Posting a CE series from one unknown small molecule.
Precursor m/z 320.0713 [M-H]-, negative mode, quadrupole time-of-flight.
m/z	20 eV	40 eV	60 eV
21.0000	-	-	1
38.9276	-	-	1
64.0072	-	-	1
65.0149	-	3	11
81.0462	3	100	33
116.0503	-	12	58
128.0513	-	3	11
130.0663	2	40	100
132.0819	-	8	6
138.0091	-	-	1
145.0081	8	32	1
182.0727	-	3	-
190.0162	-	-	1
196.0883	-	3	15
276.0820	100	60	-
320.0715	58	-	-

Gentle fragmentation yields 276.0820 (C13H14N3O2S-) as the main ion, while stronger fragmentation makes 130.0663 (C9H8N-) the main ion.
Question: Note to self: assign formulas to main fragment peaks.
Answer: 276.0820 C13H14N3O2S-, 145.0081 C4H5N2O2S-, 130.0663 C9H8N-, 128.0513 C9H6N-, 116.0503 C8H6N-, 81.0462 C4H5N2-, 65.0149 C3HN2-
Question: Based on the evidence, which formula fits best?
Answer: C14H15N3O4S
Question: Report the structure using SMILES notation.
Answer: Cn1ccc(S(=O)(=O)N2CC(CC(=O)O)c3ccccc32)n1
